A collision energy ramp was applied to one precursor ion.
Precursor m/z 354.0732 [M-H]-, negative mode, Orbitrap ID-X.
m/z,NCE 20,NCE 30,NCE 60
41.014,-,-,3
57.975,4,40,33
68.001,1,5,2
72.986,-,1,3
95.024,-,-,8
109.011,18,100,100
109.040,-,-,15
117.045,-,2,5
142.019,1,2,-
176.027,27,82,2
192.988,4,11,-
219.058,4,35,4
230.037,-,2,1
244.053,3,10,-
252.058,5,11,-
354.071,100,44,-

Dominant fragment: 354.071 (C18H16N3OS2-) at low energy, 109.011 (C6H5S-) at high energy.
- Which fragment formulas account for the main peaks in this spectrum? 109.011 C6H5S-
- Elemental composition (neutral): C18H17N3OS2
- Which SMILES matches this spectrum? CCC(Sc1ccccc1)C(=O)Nc1nnc(-c2ccccc2)s1
